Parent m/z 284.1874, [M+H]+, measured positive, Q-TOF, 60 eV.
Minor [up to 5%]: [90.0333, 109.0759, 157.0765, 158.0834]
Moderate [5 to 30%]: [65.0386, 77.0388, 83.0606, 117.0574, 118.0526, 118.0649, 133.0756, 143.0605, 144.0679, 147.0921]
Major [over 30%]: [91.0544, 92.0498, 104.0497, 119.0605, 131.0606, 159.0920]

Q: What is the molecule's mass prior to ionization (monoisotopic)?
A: 283.1797
Q: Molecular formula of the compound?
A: C16H21N5
Q: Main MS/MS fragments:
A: 159.0920 C10H11N2+; 131.0606 C8H7N2+; 119.0605 C7H7N2+; 92.0498 C6H6N+; 77.0388 C6H5+
Q: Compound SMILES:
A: CCn1c(CNCCn2cc(C)cn2)nc2ccccc21
